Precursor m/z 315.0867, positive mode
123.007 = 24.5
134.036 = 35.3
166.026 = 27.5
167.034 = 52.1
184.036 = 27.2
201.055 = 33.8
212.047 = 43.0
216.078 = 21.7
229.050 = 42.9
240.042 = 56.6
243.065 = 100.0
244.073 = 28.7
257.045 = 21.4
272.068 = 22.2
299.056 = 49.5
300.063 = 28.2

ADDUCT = [M+H]+
CANDIDATE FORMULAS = C17H14O6 (+1.2 ppm), C14H15FO7 (-2.4 ppm), C10H20ClFN4S2 (-2.5 ppm), C10H11F5N4O2 (-2.5 ppm); 31 CHNOPSFCl formulas within 5 ppm
FORMULA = C17H14O6
FRAGMENTS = 299.056 C16H11O6+, 243.065 C14H11O4+, 240.042 C14H8O4+
NAME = Odoratin
SMILES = COc1ccc(-c2coc3cc(O)c(OC)cc3c2=O)cc1O
MAIN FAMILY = Fabaceae
INSTRUMENT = Orbitrap ID-X
COLLISION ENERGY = 60% (normalized)
